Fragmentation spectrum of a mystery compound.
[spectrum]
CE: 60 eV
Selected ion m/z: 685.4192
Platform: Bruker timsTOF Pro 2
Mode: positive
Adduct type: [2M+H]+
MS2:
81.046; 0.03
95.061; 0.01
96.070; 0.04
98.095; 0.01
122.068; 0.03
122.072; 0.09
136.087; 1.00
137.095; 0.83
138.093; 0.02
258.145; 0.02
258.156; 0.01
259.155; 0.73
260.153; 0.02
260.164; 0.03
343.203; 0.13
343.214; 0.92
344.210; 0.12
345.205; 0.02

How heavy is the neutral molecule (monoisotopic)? 342.2056
Fragmentation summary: 343.214 C19H27N4O2+; 259.155 C14H19N4O+; 136.087 C7H10N3+; 122.072 C6H8N3+; 81.046 C4H5N2+
Proposed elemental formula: C19H26N4O2
Proposed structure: CN(C(=O)C(C)(C)C)c1ccc(OCc2nnc(C3CC3)n2C)cc1
